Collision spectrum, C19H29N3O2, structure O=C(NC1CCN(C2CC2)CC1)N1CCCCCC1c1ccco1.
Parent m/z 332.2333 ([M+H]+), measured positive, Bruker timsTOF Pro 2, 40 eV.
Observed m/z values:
high:
81.0333,124.1123,167.1188,192.1024
mid:
96.0814,98.0602,147.0812,164.1072
CCS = 179.7
